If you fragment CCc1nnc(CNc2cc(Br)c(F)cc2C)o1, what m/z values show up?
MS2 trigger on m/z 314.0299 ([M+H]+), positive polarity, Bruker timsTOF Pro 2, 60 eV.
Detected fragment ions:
strong (>30%): 136.056 [C8H7FN+] 108.037 [C7H5F+] 109.045 [C7H6F+] 99.056 [C4H7N2O+] 215.982 [C8H8BrFN+]
medium (5-30%): 186.956 [C7H5BrF+] 107.030 [C7H4F+] 135.048 [C8H6FN+] 122.041 [C7H5FN+] 116.050
weak (<5%): 199.951 [C7H4BrFN+] 117.057 [C8H7N+] 83.029 90.047 89.040
Ion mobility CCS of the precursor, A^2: 163.3
